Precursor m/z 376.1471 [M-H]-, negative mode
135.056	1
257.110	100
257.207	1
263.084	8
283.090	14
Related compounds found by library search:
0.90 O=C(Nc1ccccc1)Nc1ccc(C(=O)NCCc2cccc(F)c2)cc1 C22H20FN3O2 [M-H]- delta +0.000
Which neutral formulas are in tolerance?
C15H25F5NO2P (+0.2 ppm), C22H20FN3O2 (+1.1 ppm), C13H27Cl2F2N5O (-4.5 ppm); 98 CHNOPSFCl formulas within 10 ppm
What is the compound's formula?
C22H20FN3O2
Rings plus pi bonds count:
14
Elucidated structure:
O=C(Nc1ccccc1)Nc1ccc(C(=O)NCCc2ccccc2F)cc1
MS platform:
Bruker timsTOF Pro 2
Which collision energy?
20 eV
Collision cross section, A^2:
202.6
